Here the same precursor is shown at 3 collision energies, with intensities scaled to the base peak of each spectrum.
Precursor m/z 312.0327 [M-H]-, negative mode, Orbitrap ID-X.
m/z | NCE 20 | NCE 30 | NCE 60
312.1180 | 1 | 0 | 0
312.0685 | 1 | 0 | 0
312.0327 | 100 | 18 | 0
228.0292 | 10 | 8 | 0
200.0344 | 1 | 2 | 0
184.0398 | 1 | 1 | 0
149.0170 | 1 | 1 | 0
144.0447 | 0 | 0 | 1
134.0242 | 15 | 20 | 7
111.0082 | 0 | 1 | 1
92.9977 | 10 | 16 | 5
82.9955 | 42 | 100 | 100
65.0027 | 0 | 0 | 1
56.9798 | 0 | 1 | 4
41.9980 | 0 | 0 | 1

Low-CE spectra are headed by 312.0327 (C16H10NO4S-); high-CE spectra are headed by 82.9955 (C4H3S-).
Formula	C16H11NO4S
Smiles	O=C(Oc1cccc(NC(=O)c2cccs2)c1)c1ccco1
Name	3-[(2-thienylcarbonyl)amino]phenyl 2-furoate
